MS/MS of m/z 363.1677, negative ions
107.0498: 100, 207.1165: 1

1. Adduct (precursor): [M+HCOO]-
2. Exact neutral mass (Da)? 318.1692
3. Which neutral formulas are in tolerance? C16H22N4O3 (+1.0 ppm), C14H27N2O4P (-4.2 ppm), C14H19FN8 (-6.8 ppm); 24 CHNOPSFCl formulas within 10 ppm
4. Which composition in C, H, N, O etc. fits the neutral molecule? C16H22N4O3
5. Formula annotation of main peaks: 107.0498 C7H7O-
6. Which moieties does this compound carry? urea; benzene ring
7. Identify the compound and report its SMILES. Cc1ccc(OCC(C)NC(=O)NCCc2nc(C)no2)cc1
8. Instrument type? Bruker timsTOF Pro 2
9. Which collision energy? stepped 20/40/60 eV
10. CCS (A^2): 198.7
